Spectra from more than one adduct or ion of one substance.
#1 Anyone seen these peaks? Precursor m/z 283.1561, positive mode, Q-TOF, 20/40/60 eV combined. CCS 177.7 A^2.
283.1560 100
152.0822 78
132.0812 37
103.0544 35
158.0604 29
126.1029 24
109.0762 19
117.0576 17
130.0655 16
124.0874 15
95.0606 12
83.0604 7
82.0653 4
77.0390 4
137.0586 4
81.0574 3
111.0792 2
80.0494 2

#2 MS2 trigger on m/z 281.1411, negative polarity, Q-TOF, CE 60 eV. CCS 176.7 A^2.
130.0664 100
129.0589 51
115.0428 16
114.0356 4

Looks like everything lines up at 282.1488 from 283.1561 as [M+H]+, 282.1484 from 281.1411 as [M-H]- neutral.
1. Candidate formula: C16H18N4O
2. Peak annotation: from the [M+H]+ precursor, 158.0604 C10H8NO+, 152.0822 C7H10N3O+, 132.0812 C9H10N+, 126.1029 C6H12N3+, 109.0762 C6H9N2+
3. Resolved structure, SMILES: Cc1ccc2[nH]c(C(=O)Nc3c(C)nn(C)c3C)cc2c1
